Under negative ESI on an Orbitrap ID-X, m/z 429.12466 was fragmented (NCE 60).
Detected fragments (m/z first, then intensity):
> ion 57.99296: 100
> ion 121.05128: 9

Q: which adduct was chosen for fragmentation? [M+Cl]-
Based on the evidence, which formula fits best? C20H19FN6O2
Parent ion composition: C20H19ClFN6O2-
Top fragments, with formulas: 121.05128 C5H5N4-, 57.99296 CNO2-
Which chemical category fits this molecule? Quinolines and derivatives / Haloquinolines
Deduced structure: O=C(NO)c1cnc(N2CC3C(C2)C3NCc2ccc3cc(F)ccc3n2)nc1
Exam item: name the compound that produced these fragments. Nanatinostat
